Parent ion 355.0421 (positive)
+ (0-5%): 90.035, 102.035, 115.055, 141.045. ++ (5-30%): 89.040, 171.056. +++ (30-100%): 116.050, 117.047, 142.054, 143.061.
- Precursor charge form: [M+H]+
- Assigned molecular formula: C17H11ClN4OS
- Give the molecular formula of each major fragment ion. 143.061 C9H7N2+, 90.035 C6H4N+, 89.040 C7H5+
- SMILES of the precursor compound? O=C(Nc1nc2ccc(Cl)cc2s1)c1cccc(-n2cccn2)c1
- Instrument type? Bruker timsTOF Pro 2
- Energy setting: 60 eV
- Collision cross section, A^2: 185.0
